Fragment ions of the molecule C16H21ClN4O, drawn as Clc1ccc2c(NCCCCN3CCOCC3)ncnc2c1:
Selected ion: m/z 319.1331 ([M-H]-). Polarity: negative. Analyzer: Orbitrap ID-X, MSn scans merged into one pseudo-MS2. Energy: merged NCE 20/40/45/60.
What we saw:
big peaks (>30%): 178.018 [C8H5ClN3-]; 319.133 [C16H20ClN4O-] | mid-size peaks (5-30%): 151.007; 289.122 [C15H18ClN4-] | small peaks (<5%): 165.022 [C8H6ClN2-]; 176.002 [C8H3ClN3-]; 191.025; 232.064 [C12H11ClN3-]
